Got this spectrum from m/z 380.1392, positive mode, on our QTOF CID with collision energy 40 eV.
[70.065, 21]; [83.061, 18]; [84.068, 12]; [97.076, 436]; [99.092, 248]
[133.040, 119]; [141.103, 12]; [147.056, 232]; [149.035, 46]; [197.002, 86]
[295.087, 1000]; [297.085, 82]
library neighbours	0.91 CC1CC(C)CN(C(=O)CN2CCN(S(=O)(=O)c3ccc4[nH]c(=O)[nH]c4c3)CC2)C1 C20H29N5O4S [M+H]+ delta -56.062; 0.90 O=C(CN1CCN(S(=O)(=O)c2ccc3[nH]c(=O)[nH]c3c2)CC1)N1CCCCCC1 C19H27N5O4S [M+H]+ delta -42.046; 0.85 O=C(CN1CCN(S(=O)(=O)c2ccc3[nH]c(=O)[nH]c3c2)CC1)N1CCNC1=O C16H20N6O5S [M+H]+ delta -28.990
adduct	[M+H]+
neutral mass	379.1314
formula	C16H21N5O4S
smiles	O=C(CN1CCN(S(=O)(=O)c2ccc3[nH]c(=O)[nH]c3c2)CC1)NC1CC1
